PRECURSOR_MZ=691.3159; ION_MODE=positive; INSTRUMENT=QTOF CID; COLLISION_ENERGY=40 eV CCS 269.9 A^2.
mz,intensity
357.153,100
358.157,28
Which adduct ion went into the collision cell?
[2M+Na]+
State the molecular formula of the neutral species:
C16H22N4O4
Formula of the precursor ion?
C32H44N8NaO8+
Main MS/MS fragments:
357.153 C16H22N4NaO4+
Ring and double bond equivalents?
8
